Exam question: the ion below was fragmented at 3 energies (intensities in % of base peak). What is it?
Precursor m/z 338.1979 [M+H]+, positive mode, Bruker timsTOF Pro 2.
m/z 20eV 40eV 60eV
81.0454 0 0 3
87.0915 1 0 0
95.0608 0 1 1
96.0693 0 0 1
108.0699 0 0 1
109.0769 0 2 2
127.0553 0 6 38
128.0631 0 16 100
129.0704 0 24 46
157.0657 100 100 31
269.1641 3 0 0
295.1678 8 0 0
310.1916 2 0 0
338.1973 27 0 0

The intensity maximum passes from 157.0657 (C11H9O+) at low energy to 128.0631 (C10H8+) at high energy.
Fragments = 157.0657 C11H9O+; 129.0704 C10H9+; 128.0631 C10H8+; 127.0553 C10H7+
Formula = C19H23N5O
Smiles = CN(C)C1CN(C(=O)c2ccc3c(c2)CCC=C3)CC1n1ccnn1
